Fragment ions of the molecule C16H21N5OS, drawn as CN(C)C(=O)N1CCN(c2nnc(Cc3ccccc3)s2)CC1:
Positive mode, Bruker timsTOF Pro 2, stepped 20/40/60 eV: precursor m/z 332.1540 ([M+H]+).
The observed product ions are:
72.0454 25 C3H6NO+
91.0548 29 C7H7+
175.0332 5 C9H7N2S+
218.0754 6 C11H12N3S+
244.0909 4 C13H14N3S+
245.0877 3 C12H13N4S+
275.1332 4
287.0970 59 C14H15N4OS+
332.1549 100 C16H22N5OS+
CCS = 178.4
